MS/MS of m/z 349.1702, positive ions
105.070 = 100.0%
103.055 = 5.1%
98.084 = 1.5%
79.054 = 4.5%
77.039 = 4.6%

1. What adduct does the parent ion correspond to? [M+H]+
2. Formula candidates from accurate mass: C13H27ClF2N2O4 (+0.5 ppm), C15H18F2N8 (+1.9 ppm), C11H23F3N4O5 (+2.5 ppm), C17H24N4O2S (+2.7 ppm), C12H24F4N4OS (+6.4 ppm); 55 CHNOPSFCl formulas within 10 ppm
3. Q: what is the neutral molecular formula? C17H24N4O2S
4. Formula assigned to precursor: C17H25N4O2S+
5. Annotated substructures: tertiary amine, sulfonamide, benzene ring, pyrazole
6. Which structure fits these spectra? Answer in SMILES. Cc1ccc(CN2CCCN(S(=O)(=O)c3cnn(C)c3)CC2)cc1
7. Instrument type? Bruker timsTOF Pro 2
8. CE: 40 eV
9. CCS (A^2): 181.8
